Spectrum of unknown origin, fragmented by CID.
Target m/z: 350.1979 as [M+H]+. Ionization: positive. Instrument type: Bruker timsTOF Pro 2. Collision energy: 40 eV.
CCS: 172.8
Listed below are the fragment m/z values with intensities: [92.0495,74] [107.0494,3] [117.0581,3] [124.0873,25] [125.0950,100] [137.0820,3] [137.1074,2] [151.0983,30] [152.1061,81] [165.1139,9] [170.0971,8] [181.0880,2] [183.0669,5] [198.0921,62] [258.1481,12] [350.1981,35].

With [M+H]+ as the ion type, we get M = 350.1979 - 1.0073 = 349.1906.
10 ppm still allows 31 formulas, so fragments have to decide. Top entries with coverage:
C20H23N5O +1.0 ppm, 100%
C17H24FN5O2 -2.2 ppm, 99%
C18H28N3O2P -3.7 ppm, 99%
Coverage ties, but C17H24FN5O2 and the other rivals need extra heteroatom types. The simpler C20H23N5O is right (+1.0 ppm; RDBE 12).
Which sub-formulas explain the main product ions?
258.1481 C14H18N4O+, loss of C6H6N
198.0921 C13H12NO+, loss of C7H12N4
170.0971 C12H12N+, loss of C8H12N4O
165.1139 C8H13N4+, loss of C12H11NO
151.0983 C7H11N4+, loss of C13H13NO
124.0873 C6H10N3+, loss of C14H14N2O
92.0495 C6H6N+, loss of C14H18N4O
Formula C20H23N5O - structure O(Cc1ccccn1)c1ccc(CN2CCn3c(CC)nnc3C2)cc1.
